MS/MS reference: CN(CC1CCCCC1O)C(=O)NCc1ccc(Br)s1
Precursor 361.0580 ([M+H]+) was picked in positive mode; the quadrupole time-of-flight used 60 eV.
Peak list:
68.9803 57
88.0399 32
94.9956 82
95.0860 245
96.0036 322
124.1130 29
126.1276 46
174.9225 999
